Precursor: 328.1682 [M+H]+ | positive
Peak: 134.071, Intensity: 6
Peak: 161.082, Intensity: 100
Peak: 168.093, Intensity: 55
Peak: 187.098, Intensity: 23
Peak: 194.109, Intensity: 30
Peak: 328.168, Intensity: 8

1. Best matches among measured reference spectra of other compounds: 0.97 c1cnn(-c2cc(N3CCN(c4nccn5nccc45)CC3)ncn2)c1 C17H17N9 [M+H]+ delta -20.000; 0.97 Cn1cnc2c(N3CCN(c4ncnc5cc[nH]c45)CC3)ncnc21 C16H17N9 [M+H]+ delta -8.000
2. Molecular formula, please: C16H18FN7
3. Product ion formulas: 194.109 C10H13FN3+; 168.093 C8H11FN3+; 161.082 C8H9N4+
4. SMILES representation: CCc1ncnc(N2CCN(c3ncnc4cc[nH]c34)CC2)c1F
5. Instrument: Orbitrap ID-X
6. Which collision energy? 45% (normalized)
